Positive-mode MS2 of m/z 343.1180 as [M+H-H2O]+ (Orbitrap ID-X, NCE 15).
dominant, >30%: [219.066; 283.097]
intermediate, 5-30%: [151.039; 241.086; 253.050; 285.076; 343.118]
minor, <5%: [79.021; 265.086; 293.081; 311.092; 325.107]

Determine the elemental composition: C19H20O7. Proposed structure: O=C(C)CC1C=CC(O)C2(Oc3cc(C)cc(O)c3C2=O)C1C(=O)OC.
